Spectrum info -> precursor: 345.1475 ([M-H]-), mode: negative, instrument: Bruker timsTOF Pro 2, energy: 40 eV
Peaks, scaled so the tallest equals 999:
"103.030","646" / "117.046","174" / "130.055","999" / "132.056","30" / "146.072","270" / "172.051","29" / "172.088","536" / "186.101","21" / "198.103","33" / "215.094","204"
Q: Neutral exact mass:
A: 346.1542
Q: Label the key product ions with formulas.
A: 215.094 C11H11N4O-; 198.103 C12H12N3-; 172.088 C10H10N3-; 146.072 C8H8N3-; 130.055 C8H6N2-; 117.046 C7H5N2-; 103.030 C6H3N2-
Q: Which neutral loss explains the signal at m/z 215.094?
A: C8H6N2
Q: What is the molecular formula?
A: C19H18N6O
Q: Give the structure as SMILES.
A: N#Cc1ccc(C(=O)N2CCN(Cc3nc4ccccc4[nH]3)CC2)nc1
